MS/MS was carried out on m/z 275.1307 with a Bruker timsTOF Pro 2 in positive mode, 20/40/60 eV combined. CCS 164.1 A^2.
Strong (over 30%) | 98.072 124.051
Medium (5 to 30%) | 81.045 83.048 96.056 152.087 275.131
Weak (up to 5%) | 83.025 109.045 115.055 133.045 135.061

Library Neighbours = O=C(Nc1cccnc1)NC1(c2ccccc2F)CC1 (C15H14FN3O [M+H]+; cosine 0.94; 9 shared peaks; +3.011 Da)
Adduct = [M+H]+
Formula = C14H15FN4O
Fragments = 152.087 C9H11FN+; 124.051 C5H6N3O+; 98.072 C4H8N3+
Smiles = Cn1nccc1NC(=O)NC1CC1c1ccc(F)cc1
Name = 3-[(1R,2S)-2-(4-fluorophenyl)cyclopropyl]-1-(1-methyl-1H-pyrazol-5-yl)urea
